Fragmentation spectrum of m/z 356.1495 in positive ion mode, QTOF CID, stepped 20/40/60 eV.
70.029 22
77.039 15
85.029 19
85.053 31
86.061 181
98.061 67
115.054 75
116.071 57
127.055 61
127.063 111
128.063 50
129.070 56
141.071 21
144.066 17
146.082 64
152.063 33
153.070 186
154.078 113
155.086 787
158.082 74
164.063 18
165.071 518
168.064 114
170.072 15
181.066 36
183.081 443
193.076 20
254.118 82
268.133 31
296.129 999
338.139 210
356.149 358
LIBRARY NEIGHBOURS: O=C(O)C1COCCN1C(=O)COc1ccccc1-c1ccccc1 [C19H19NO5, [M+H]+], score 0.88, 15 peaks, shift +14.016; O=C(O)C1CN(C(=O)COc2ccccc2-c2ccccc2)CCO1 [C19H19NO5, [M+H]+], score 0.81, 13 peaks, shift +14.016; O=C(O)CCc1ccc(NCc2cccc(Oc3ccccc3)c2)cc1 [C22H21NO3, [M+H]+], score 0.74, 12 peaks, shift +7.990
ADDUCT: [M+H]+
NEUTRAL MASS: 355.1420
FORMULA: C20H21NO5
FRAGMENTS: 338.139 C20H20NO4+; 296.129 C18H18NO3+; 183.081 C13H11O+; 165.071 C13H9+; 155.086 C12H11+
NEUTRAL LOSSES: H2O (water) to 338.139, C2H4O2 (acetic acid) to 296.129
GROUPS: carboxylic acid; amide; benzene ring; morpholine
SMILES: O=C(O)CC1COCCN1C(=O)COc1ccccc1-c1ccccc1
